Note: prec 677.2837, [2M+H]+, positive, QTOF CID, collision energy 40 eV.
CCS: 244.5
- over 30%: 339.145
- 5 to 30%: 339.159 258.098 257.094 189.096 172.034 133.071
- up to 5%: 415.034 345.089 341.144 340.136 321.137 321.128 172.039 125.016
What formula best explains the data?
C18H18N4O3
Which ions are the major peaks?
339.145 C18H19N4O3+, 257.094 C14H13N2O3+, 172.039 C10H6NO2+
Anyone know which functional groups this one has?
amide; benzene ring; pyridine; pyrazole
Predicted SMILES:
Cn1nccc1C1OCCC1NC(=O)c1cc(O)nc2ccccc12
